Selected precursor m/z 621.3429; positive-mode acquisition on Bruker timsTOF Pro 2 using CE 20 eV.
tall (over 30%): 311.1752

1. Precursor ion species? [2M+H]+
2. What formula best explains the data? C19H22N2O2
3. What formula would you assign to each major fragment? 311.1752 C19H23N2O2+
4. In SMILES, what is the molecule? c1c(C)c(C)cc2c1N(C(=O)c1ncccc1OCCC)CC2
